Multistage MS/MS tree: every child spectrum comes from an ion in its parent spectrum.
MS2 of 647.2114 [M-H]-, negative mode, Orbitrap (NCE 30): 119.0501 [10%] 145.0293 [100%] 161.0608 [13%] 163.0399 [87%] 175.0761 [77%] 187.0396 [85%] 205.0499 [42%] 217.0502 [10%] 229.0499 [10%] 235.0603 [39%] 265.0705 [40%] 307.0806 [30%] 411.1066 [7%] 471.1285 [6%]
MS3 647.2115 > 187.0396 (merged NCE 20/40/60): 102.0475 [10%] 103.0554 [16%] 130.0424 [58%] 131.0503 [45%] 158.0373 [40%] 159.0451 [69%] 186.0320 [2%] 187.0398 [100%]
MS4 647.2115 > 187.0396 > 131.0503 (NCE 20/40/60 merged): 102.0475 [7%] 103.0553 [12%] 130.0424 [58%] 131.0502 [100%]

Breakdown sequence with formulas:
C35H35O12- -(C24H28O9)-> C11H7O3- -(C2O2)-> C9H7O-
formula	C35H36O12
smiles	CC1CC(OC2OC(COC(=O)C=Cc3ccc(O)cc3)C(OC(=O)C=Cc3ccc(O)cc3)C(O)C2O)Cc2cc(O)cc(O)c21
name	feroxin B
